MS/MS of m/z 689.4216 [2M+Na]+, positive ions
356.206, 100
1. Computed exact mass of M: 333.2165
2. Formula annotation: C17H27N5O2
3. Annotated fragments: 356.206 C17H27N5NaO2+
4. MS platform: Bruker timsTOF Pro 2
5. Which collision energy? 60 eV
6. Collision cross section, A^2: 259.9
